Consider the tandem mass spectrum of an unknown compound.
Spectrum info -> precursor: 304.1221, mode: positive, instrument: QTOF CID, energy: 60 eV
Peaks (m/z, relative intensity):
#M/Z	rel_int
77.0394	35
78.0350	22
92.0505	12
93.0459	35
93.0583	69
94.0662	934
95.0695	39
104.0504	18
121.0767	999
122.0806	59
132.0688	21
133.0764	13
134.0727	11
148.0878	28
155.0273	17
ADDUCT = [M+H]+
FORMULA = C16H18ClN3O
SMILES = COc1ccc(CN2CCc3nccc(N)c3C2)cc1Cl
